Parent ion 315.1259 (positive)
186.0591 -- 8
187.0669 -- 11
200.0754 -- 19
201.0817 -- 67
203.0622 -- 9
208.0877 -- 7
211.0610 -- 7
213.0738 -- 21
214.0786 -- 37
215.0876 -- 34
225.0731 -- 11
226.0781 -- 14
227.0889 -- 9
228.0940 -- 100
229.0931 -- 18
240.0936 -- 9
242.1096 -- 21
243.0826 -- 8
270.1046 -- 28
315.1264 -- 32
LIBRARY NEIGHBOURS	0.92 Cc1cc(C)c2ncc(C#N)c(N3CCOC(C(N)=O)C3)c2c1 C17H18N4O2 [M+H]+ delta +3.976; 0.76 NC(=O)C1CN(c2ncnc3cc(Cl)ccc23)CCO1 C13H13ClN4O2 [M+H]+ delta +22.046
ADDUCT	[M+H]+
CANDIDATE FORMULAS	C16H15FN4O2 (+2.3 ppm), C9H23N4O4PS (+2.7 ppm), C15H19FO6 (+6.5 ppm), C11H21F2N2O4P (-6.6 ppm), C11H24ClN2O4P (+7.6 ppm); 45 CHNOPSFCl formulas within 10 ppm
FORMULA	C16H15FN4O2
PRECURSOR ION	C16H16FN4O2+
FRAGMENTS	270.1046 C15H13FN3O+, 242.1096 C14H13FN3+, 228.0940 C13H11FN3+, 226.0781 C13H9FN3+, 214.0786 C12H9FN3+, 201.0817 C12H10FN2+, 200.0754 C12H9FN2+, 187.0669 C11H8FN2+
NEUTRAL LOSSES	CH3NO (formamide (or NH3 + CO)) to 270.1046
SMILES	Cc1cc(F)cc2c(N3CCOC(C(N)=O)C3)c(C#N)cnc12
INSTRUMENT	Bruker timsTOF Pro 2
COLLISION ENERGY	40 eV
CCS	168.1
